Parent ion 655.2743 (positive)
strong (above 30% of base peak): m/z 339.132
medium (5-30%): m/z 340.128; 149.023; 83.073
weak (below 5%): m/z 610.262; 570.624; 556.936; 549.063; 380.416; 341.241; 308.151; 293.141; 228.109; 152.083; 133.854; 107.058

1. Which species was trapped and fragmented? [2M+Na]+
2. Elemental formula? C17H20N2O4
3. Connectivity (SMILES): C1(C(=O)NC2CCN(C(=O)c3cccc(C(=O)O)c3)CC2)CC1
4. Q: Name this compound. 3-(4-cyclopropaneamidopiperidine-1-carbonyl)benzoic acid
5. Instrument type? Bruker timsTOF Pro 2
6. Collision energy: 60 eV
7. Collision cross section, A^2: 238.3
